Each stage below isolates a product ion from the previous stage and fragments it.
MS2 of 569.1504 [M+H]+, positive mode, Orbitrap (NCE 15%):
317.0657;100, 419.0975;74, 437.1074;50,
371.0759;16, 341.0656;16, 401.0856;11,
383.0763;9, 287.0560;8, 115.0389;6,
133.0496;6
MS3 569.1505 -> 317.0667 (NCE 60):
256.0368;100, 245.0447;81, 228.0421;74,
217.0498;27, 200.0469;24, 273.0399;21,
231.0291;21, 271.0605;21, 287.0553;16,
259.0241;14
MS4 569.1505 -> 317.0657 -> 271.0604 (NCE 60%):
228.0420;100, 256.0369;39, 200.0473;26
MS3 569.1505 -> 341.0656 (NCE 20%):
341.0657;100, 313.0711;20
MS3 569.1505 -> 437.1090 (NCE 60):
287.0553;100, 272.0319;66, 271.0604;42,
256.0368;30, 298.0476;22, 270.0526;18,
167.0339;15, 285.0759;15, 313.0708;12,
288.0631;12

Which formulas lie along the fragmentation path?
C25H29O15+ -(C9H16O8)-> C16H13O7+ -(CH2O2)-> C15H11O5+
C25H29O15+ -(C7H16O8)-> C18H13O7+
C25H29O15+ -(C5H8O4)-> C20H21O11+
- Top-ranked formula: C25H28O15
- Which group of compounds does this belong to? Benzopyrans / 1-benzopyrans
- Natural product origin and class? Shikimates and Phenylpropanoids / Xanthones
- Exam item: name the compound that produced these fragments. Polygalaxanthone III
- Structure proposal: COc1cc2c(=O)c3c(O)c(C4OC(COC5OCC(O)(CO)C5O)C(O)C(O)C4O)c(O)cc3oc2cc1O
